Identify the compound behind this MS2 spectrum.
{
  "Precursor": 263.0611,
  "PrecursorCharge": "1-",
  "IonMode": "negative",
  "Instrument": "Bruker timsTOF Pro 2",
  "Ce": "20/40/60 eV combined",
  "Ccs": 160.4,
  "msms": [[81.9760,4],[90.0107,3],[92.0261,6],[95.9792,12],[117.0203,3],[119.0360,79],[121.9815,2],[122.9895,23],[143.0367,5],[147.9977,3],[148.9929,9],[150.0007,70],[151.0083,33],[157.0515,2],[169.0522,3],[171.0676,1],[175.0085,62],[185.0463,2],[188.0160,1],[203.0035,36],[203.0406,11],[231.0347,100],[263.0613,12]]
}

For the [M-H]- case the neutral comes to 263.0611 + 1.0073 = 264.0684 Da.
29 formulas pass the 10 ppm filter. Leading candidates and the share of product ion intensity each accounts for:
C11H12N4O2S +1.1 ppm, 100%
C9H17N2O3PS -5.2 ppm, 99%
C10H16O6S +6.1 ppm, 96%
Tie-break: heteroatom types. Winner C11H12N4O2S (+1.1 ppm, RDBE 8); runner-up C9H17N2O3PS needs more element kinds.
Main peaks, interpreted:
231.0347 C10H7N4OS-, loss of methanol (CH4O)
203.0406 C9H7N4S-, loss of C2H4O2
203.0035 C8H3N4OS-, loss of C3H8O
175.0085 C7H3N4S-, loss of C4H8O2
151.0083 C5H3N4S-, loss of C6H8O2
148.9929 C5HN4S-, loss of C6H10O2
119.0360 C5H3N4-, loss of C6H8O2S
Suggested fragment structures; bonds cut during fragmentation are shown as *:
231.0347 *C(=O)C(Sc1nc2ncncc2[nH]1)C1CC1
203.0406 *C(Sc1nc2ncncc2[nH]1)C1CC1
151.0083 *Sc1nc2ncncc2[nH]1
148.9929 *Sc1nc2ncncc2[nH]1
Record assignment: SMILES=COC(=O)C(Sc1nc2ncncc2[nH]1)C1CC1; formula=C11H12N4O2S
